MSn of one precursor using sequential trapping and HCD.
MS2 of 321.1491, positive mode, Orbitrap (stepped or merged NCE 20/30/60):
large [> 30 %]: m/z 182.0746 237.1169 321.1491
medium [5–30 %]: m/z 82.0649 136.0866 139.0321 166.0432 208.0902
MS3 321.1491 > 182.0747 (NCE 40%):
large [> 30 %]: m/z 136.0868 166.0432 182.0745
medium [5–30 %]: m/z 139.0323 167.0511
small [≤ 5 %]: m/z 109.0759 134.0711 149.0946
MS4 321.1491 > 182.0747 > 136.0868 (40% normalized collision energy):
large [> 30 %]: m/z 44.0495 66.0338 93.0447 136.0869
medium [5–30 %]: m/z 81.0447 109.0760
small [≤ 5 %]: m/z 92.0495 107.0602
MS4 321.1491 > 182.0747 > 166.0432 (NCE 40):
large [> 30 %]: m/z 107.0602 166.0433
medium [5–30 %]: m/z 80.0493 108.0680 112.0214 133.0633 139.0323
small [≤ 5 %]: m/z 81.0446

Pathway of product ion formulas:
C14H21N6OS+ -(C6H9N3O)-> C8H12N3S+ -(CH2S)-> C7H10N3+
C14H21N6OS+ -(C6H9N3O)-> C8H12N3S+ -(CH4)-> C7H8N3S+
{"adduct": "[M+H]+", "formula": "C14H20N6OS", "smiles": "C(c1noc(C)n1)N1CCN(c2nc(SC)ncc2C)CC1"}
